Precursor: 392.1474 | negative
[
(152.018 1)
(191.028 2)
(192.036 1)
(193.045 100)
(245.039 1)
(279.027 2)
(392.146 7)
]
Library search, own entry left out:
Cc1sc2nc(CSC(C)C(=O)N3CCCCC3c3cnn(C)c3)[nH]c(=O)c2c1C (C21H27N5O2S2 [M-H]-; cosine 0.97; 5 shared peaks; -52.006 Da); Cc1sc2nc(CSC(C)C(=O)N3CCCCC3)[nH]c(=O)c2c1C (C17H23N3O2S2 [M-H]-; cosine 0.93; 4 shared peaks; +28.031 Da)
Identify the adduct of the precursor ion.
[M-H]-
Candidate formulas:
C13H26F3N3O5S (+0.4 ppm), C19H27N3O2S2 (+0.5 ppm), C11H29ClN5O6P (+0.7 ppm), C12H28ClN3O9 (+8.3 ppm); 116 CHNOPSFCl formulas within 10 ppm
What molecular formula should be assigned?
C19H27N3O2S2
In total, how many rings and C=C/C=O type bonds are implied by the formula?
8
Output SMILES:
Cc1sc2nc(CSC(C)C(=O)N3CCC(C)CC3C)[nH]c(=O)c2c1C
Which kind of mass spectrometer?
Bruker timsTOF Pro 2
Which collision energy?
20/40/60 eV combined
CCS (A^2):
191.2
